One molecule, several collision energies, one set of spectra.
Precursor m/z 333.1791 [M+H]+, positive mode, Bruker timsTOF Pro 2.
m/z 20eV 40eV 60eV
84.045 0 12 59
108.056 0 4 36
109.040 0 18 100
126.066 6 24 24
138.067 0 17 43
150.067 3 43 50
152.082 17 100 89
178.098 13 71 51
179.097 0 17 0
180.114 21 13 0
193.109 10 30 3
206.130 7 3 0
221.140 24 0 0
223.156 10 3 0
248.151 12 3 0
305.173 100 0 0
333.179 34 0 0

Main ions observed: 223.156 C11H19N4O+, 221.140 C11H17N4O+, 193.109 C9H13N4O+, 180.114 C9H14N3O+, 178.098 C9H12N3O+, 152.082 C7H10N3O+, 150.067 C7H8N3O+, 138.067 C6H8N3O+
Molecular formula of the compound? C14H20N8O2
Assigned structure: N1(c2nc(C)cc(OCC)n2)CCN(C(=O)Cn2cnnn2)CC1
